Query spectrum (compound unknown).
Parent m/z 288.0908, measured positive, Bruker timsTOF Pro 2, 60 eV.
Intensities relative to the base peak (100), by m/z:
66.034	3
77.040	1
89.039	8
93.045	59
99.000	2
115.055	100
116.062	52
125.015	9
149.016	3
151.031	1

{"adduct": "[M+H]+", "formula": "C15H14ClN3O", "groups": "amide, benzene ring, aryl chloride", "smiles": "c1(C)cnc(C(=O)NC2CC2c2cccc(Cl)c2)cn1"}
